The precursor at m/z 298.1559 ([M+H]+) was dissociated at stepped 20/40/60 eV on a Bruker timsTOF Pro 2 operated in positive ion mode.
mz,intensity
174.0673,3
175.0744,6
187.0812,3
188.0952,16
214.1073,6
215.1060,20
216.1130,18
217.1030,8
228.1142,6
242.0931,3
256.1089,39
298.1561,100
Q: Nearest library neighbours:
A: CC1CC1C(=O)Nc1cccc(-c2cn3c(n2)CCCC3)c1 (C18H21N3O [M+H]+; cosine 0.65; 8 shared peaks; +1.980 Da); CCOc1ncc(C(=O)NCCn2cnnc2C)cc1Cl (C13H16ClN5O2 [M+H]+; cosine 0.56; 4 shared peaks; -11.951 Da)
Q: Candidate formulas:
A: C11H25Cl2N5 (-0.3 ppm), C14H20FN3O3 (-0.8 ppm), C9H21ClFN7O (+2.1 ppm), C17H19N3O2 (+3.0 ppm), C12H17F2N7 (-9.2 ppm); 22 CHNOPSFCl formulas within 10 ppm
Q: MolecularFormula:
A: C17H19N3O2
Q: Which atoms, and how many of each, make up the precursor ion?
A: C17H20N3O2+
Q: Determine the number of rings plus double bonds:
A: 10
Q: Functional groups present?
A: amide, benzene ring, pyrimidine
Q: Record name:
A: N-{11-oxo-6H,7H,8H,9H,11H-pyrido[2,1-b]quinazolin-2-yl}pent-4-enamide
Q: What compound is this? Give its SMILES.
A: C(C=C)CC(=O)Nc1ccc2nc3n(c(=O)c2c1)CCCC3
